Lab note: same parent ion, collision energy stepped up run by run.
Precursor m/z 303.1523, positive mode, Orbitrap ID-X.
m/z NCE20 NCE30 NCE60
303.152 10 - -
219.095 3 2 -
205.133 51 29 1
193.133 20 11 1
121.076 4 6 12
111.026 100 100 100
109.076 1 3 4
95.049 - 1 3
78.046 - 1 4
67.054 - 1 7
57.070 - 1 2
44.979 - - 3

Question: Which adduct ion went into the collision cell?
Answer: [M+H]+
Question: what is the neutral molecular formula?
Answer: C17H22N2OS
Question: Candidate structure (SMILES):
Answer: CCCCC(=O)Nc1ccc(NCc2ccc(C)s2)cc1
